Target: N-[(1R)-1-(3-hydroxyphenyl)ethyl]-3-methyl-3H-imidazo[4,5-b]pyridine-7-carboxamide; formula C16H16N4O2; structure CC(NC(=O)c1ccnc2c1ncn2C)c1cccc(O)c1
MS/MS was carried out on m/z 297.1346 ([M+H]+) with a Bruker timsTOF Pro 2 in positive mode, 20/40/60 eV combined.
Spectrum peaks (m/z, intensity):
77.0391|340[C6H5+] 91.0296|42 91.0547|196[C7H7+] 93.0704|140[C7H9+] 103.0547|269[C8H7+] 105.0451|41 121.0651|999[C8H9O+] 132.0559|483[C7H6N3+] 150.0666|23 160.0510|661[C8H6N3O+] 177.0776|862[C8H9N4O+] 178.0751|101
CCS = 176.4
